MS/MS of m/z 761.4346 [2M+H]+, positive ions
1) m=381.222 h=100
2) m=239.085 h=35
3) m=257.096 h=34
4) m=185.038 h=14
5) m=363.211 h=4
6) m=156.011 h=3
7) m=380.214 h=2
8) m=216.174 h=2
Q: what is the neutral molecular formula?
C20H32N2O3S
Structural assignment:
CC(C)C1CCCC(Nc2cccc(S(=O)(=O)N3CCC(O)CC3)c2)C1
Name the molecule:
1-(3-{[3-(propan-2-yl)cyclohexyl]amino}benzenesulfonyl)piperidin-4-ol
Instrument:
Bruker timsTOF Pro 2
Collision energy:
stepped 20/40/60 eV
CCS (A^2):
280.7
